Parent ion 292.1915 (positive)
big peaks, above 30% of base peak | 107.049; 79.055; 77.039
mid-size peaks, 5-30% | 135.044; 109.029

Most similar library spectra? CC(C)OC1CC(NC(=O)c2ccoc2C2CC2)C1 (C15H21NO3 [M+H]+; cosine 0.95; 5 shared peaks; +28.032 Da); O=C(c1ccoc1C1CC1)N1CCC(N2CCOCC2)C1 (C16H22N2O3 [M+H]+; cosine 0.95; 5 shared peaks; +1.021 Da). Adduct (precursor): [M+H]+. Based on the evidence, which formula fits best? C17H25NO3. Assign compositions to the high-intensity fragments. 107.049 C7H7O+, 79.055 C6H7+, 77.039 C6H5+. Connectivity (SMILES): COCCC1CCCCN(C(=O)c2ccoc2C2CC2)C1. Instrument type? Bruker timsTOF Pro 2. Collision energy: 60 eV. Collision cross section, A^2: 167.4.
